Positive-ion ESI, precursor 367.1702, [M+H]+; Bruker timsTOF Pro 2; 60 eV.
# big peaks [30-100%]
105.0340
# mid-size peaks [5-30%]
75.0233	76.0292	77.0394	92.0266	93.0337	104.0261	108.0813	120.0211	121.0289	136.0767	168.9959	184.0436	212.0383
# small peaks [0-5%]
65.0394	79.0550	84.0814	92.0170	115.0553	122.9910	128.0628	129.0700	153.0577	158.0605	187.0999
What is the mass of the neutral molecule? 366.1613
Which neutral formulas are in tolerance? C18H26N2O4S (+4.4 ppm), C21H20F2N4 (-7.3 ppm), C13H26F4N2O3S (+7.9 ppm); 77 CHNOPSFCl formulas within 10 ppm
Identify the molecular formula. C18H26N2O4S
Determine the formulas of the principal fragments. 168.9959 C7H5O3S+; 121.0289 C7H5O2+; 108.0813 C7H10N+; 105.0340 C7H5O+; 77.0394 C6H5+
Write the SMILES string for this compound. CN(C)S(=O)(=O)c1cccc(C(=O)N2CCCC(OCC3CC3)C2)c1
